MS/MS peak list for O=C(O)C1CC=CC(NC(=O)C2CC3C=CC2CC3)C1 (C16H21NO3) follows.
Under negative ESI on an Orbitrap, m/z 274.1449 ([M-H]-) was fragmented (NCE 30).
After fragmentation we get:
(41.9985, 2.6); (140.0719, 2.1); (150.0928, 69.1); (152.1084, 9.9); (176.1084, 23.6); (213.1288, 2.2); (228.1395, 3.4); (230.1553, 100.0); (274.1452, 14.2).
